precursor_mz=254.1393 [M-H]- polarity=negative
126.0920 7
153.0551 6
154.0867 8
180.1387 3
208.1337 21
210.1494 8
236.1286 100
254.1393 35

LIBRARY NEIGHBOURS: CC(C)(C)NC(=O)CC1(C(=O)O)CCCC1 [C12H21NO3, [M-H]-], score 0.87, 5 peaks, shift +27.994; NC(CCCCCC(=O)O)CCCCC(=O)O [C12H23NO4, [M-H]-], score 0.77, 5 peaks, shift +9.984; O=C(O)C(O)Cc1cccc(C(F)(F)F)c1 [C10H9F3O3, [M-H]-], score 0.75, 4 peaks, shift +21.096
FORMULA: C13H21NO4
NEUTRAL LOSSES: H2O (water) to 236.1286, CO2 (carbon dioxide) to 210.1494, CH2O2 (formic acid (or H2O + CO)) to 208.1337
SMILES: O=C(O)C1CCCC(C(=O)NCC2(CO)CC2)C1
INSTRUMENT: Orbitrap ID-X
COLLISION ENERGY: NCE 30
